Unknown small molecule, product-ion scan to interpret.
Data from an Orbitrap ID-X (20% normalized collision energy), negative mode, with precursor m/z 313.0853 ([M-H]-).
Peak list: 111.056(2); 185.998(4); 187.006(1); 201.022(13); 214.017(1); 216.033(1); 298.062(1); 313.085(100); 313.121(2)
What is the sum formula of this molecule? C13H18N2O5S. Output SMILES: COc1ccc(S(=O)(=O)NCC(=O)NC2CC2)cc1OC.
